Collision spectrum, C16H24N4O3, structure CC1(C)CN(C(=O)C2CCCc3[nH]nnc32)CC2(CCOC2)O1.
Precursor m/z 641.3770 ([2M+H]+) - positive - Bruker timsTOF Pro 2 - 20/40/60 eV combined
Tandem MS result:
BEGIN PEAKS
321.1922   1000
303.1820   143
83.0496   43
249.1354   22
END PEAKS
Collision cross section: 244.2
